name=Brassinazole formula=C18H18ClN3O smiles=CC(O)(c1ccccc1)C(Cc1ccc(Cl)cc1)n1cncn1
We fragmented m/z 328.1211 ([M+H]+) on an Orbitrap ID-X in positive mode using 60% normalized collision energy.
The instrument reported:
* 70.0398=1.000 C2H4N3+
* 105.0698=0.036 C8H9+
* 125.0152=0.193 C7H6Cl+
